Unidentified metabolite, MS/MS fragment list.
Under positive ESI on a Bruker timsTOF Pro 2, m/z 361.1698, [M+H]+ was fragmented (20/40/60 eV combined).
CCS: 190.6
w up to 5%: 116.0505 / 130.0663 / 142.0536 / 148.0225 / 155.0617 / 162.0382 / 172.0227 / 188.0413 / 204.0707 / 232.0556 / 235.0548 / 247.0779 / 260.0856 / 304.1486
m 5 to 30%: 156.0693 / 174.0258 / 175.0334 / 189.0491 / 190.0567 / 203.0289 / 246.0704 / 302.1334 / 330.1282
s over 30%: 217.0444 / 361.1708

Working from [M+H]+: M = 361.1698 - 1.0073 = 360.1625 Da.
Formula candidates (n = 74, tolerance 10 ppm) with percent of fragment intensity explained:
C12H23F3N4O5 +1.3 ppm, 86%
C18H24N4O2S +1.5 ppm, 96%
C17H26ClFN2O3 +2.6 ppm, 85%
C18H24N4O2S is favoured by the fragmentation data (+1.5 ppm; RDBE 9).
Proposed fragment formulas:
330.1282 C17H20N3O2S+, loss of methylamine (CH5N)
302.1334 C16H20N3OS+, loss of C2H5NO
217.0444 C11H9N2OS+, loss of C7H16N2O
203.0289 C10H7N2OS+, loss of C8H18N2O
190.0567 C10H10N2S+, loss of C8H15N2O2
189.0491 C10H9N2S+, loss of C8H16N2O2
175.0334 C9H7N2S+, loss of C9H18N2O2
174.0258 C9H6N2S+, loss of C9H19N2O2
156.0693 C10H8N2+, loss of C8H17N2O2S
Annotated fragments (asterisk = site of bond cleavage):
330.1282 *C(=O)CN(CC(C)C)C(=O)c1cccc(-n2ccnc2SC)c1
302.1334 *CN(CC(C)C)C(=O)c1cccc(-n2ccnc2SC)c1
217.0444 *C(=O)c1cccc(-n2ccnc2SC)c1
203.0289 *Sc1nccn1-c1cccc(C(*)=O)c1
Our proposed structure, CNC(=O)CN(CC(C)C)C(=O)c1cccc(-n2ccnc2SC)c1, matches the formula C18H24N4O2S.
